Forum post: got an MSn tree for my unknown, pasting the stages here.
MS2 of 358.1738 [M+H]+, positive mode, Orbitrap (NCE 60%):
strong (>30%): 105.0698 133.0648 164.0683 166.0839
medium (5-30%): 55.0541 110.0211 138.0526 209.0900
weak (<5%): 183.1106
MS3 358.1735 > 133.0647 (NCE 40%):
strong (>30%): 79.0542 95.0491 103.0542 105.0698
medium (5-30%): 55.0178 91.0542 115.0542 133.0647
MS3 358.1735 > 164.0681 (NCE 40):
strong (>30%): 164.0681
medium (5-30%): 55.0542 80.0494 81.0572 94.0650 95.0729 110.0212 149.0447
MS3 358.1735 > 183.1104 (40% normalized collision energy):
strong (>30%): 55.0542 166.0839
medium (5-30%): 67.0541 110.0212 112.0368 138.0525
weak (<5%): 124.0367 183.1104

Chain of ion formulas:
C17H23F3N3O2+ -(C8H14F3N3O)-> C9H9O+
C17H23F3N3O2+ -(C10H14N2O2)-> C7H9F3N+
C17H23F3N3O2+ -(C10H9NO2)-> C7H14F3N2+
Question: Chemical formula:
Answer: C17H22F3N3O2
Question: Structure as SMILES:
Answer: O=C(NCC1CCN(CC(F)(F)F)C1)NC1c2ccccc2CC1O
